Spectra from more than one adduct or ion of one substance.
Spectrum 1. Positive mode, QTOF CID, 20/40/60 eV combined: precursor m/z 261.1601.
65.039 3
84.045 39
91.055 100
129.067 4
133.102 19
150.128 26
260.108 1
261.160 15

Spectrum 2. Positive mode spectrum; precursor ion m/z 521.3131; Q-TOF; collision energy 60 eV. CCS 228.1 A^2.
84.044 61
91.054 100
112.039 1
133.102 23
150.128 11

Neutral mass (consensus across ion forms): 260.1528 from 261.1601 as [M+H]+, 260.1529 from 521.3131 as [2M+H]+
Question: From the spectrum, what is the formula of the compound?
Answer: C15H20N2O2
Question: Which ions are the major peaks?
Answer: from the [M+H]+ precursor, 150.128 C10H16N+, 133.102 C10H13+, 129.067 C5H9N2O2+, 91.055 C7H7+, 84.045 C4H6NO+
Question: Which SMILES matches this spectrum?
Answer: CCC(CNC(=O)C1CCC(=O)N1)c1ccccc1
Question: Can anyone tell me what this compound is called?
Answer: 5-oxo-N-(2-phenylbutyl)pyrrolidine-2-carboxamide
